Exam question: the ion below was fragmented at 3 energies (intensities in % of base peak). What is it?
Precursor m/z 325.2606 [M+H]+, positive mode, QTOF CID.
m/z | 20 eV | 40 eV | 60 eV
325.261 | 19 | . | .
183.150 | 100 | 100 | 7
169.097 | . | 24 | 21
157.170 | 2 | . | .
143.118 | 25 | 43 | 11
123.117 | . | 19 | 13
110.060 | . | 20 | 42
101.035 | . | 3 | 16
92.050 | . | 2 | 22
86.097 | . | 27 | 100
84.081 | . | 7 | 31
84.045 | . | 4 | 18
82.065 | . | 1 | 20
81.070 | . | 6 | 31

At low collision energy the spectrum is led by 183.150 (C10H19N2O+); at high energy, 86.097 (C5H12N+) takes over.
{"fragments": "183.150 C10H19N2O+, 169.097 C8H13N2O2+, 143.118 C7H15N2O+, 123.117 C9H15+, 110.060 C6H8NO+, 101.035 C3H5N2O2+, 92.050 C6H6N+, 86.097 C5H12N+", "formula": "C17H32N4O2", "smiles": "CC1(C)CC(NC(=O)NCC(=O)N2CCCCC2)CC(C)(C)N1"}
